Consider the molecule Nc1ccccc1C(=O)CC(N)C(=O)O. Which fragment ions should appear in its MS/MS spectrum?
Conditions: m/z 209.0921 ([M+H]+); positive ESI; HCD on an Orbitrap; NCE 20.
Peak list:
mz,intensity,formula
74.024,12,C2H4NO2+
94.065,100,C6H8N+
99.008,9,C4H3O3+
118.065,7,C8H8N+
120.044,19,C7H6NO+
136.076,42,C8H10NO+
146.060,56,C9H8NO+
150.055,29,
163.087,8,C9H11N2O+
164.071,7,C9H10NO2+
174.055,30,C10H8NO2+
192.066,47,C10H10NO3+
